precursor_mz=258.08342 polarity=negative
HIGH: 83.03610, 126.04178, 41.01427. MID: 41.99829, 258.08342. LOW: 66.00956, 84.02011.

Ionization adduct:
[M-H]-
Formulas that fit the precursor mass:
C7H17NO9 (+1.4 ppm), C6H15F2N5O2S (-2.9 ppm), C8H13N5O5 (-3.8 ppm); 11 CHNOPSFCl formulas within 5 ppm
Which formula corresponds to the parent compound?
C8H13N5O5
Losses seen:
C5H8O4 (an anhydropentose) to 126.04178
Chemical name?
6-Amino-5-azacytidine
Deduced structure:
n1c(N)nc(=O)n(C2OC(CO)C(O)C2O)c1N
Instrument:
Orbitrap ID-X, MSn scans merged into one pseudo-MS2
CE:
merged NCE 20/30/40/60
